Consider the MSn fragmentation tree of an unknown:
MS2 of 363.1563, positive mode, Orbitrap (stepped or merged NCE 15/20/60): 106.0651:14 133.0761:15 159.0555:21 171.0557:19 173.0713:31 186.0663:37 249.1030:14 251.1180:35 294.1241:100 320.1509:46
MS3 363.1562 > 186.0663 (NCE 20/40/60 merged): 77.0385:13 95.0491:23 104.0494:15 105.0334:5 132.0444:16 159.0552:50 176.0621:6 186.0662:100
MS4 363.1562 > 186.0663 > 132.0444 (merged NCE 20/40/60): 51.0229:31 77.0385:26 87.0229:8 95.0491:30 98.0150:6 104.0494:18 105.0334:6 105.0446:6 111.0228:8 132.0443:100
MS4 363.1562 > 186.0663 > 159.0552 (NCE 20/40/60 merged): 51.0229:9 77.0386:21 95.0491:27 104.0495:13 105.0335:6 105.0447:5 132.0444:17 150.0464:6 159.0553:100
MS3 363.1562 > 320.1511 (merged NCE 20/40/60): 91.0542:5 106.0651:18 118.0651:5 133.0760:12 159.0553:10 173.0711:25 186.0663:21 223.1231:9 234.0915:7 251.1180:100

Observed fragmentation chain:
C19H19N6O2+ -(C9H11N3O)-> C10H8N3O+ -(C2H2N2)-> C8H6NO+
C19H19N6O2+ -(C9H11N3O)-> C10H8N3O+ -(CHN)-> C9H7N2O+
C19H19N6O2+ -(CHNO)-> C18H18N5O+
1. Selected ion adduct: [M+H]+
2. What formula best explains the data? C19H18N6O2
3. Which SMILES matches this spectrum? NC(=O)N1CCc2cc(NC(=O)c3ccccc3Cn3cncn3)ccc21
